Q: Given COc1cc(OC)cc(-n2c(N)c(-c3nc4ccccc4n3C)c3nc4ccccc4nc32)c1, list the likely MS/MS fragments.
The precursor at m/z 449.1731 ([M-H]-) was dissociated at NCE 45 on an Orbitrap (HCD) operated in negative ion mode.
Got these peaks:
"137.0471","39"
"152.0704","100"
"156.0555","18"
"176.0703","6"
"295.0846","6" (C18H9N5-)
"296.0921","11" (C18H10N5-)
"392.1134","5"
